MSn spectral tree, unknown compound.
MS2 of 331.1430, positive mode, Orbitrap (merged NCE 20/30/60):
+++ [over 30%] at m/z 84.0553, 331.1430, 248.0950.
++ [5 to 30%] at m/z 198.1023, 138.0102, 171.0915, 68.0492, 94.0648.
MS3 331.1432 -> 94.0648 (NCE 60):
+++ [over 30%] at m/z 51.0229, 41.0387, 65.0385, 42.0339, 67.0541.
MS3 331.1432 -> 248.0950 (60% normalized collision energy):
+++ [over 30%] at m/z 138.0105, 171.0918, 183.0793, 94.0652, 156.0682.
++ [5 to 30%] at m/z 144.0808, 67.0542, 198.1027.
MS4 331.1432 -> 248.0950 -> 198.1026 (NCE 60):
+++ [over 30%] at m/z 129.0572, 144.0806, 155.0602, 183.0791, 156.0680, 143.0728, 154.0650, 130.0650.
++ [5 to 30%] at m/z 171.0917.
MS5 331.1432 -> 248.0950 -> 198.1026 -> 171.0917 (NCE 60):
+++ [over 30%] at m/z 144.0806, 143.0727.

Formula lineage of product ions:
C16H20ClN6+ -(C10H12ClN5)-> C6H8N+
C16H20ClN6+ -(C3H5N3)-> C13H15ClN3+ -(CH3Cl)-> C12H12N3+ -(CHN)-> C11H11N2+
What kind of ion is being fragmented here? [M+H]+. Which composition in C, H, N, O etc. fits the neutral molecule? C16H19ClN6. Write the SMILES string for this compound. CC(C)c1c(NCc2cnnn2C)cnn1-c1ccccc1Cl.
